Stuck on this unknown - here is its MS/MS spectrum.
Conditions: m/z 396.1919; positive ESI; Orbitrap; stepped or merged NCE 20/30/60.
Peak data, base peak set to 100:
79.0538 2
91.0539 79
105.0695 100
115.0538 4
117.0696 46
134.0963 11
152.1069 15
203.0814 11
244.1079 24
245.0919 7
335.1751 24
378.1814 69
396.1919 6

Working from [M+H]+: M = 396.1919 - 1.0073 = 395.1846 Da.
Within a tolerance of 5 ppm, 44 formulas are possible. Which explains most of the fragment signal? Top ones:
C22H25N3O4 +0.3 ppm, 100%
C15H25N9O2S -1.4 ppm, 100%
C17H26ClN7O2 +2.5 ppm, 100%
C19H26FN3O5 -2.6 ppm, 100%
C16H26N7O3P +2.9 ppm, 100%
Fragment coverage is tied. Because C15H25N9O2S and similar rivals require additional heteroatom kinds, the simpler C22H25N3O4 is chosen (+0.3 ppm; RDBE 12).
Interpreting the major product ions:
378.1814 C22H24N3O3+, loss of water (H2O)
244.1079 C13H14N3O2+, loss of C9H12O2
117.0696 C9H9+, loss of C13H17N3O4
105.0695 C8H9+, loss of C14H17N3O4
91.0539 C7H7+, loss of C15H19N3O4; benzyl/tropylium
What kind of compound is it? Organoheterocyclic compounds / Azolidines
Everything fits O=C(CC1NC(=O)N(CCc2ccccc2)C1=O)NC(CO)Cc1ccccc1, a C22H25N3O4 molecule.
